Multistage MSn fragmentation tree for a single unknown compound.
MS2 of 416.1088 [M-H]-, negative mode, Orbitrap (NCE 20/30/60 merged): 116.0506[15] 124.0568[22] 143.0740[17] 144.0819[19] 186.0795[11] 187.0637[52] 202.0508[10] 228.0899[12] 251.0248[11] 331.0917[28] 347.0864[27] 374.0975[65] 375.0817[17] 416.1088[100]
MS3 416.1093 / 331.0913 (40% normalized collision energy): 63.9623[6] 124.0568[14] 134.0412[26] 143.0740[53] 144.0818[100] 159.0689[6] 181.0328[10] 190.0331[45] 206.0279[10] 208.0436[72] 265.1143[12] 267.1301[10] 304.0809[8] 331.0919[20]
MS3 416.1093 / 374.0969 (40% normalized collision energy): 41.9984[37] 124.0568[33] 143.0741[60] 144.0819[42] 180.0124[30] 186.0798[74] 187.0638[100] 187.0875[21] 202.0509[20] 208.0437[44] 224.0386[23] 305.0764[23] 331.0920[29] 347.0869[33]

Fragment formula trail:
C20H19FN3O4S-, minus C2H2O gives C18H17FN3O3S-
Molecular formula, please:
C20H20FN3O4S
Substance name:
N-(4-{3-[(4-FLUORO-2-METHYLPHENYL)SULFAMOYL]-4-METHYLPHENYL}-3-METHYL-1,2-OXAZOL-5-YL)ACETAMIDE
Putative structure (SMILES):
c1(C)cc(F)ccc1NS(=O)(=O)c1cc(-c2c(C)noc2NC(C)=O)ccc1C
